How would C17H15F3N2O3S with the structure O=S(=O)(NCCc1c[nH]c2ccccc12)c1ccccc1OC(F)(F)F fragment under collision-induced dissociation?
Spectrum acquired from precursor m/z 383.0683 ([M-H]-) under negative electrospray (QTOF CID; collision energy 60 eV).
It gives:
(63.962, 33) "O2S-"
(64.970, 33) "HO2S-"
(77.966, 652) "NO2S-"
(84.991, 1000) "CF3O-"
(90.035, 70)
(239.996, 45) "C7H5F3NO3S-"
Ion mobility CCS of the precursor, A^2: 182.2
